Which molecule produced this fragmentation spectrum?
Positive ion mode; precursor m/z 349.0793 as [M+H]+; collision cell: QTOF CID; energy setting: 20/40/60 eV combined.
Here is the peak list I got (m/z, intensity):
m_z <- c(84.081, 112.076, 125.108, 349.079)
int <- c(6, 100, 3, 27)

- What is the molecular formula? C14H18ClFN2O3S
- Output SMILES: Cc1cc(S(=O)(=O)N(C)CCN2CCCC2=O)c(Cl)cc1F
- Name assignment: 2-chloro-4-fluoro-N,5-dimethyl-N-[2-(2-oxopyrrolidin-1-yl)ethyl]benzene-1-sulfonamide
